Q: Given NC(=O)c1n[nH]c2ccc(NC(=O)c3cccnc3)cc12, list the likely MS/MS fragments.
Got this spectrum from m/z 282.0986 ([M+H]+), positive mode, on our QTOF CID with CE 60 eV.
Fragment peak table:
78.0351 [100](C5H4N+) 106.0299 [42](C6H4NO+) 105.0419 [9] 104.0379 [6](C6H4N2+) 179.0609 [4] 77.0272 [3](C5H3N+) 131.0483 [3] 207.0583 [2] 133.0406 [2] 208.0628 [2]
Ion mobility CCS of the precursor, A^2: 162.4
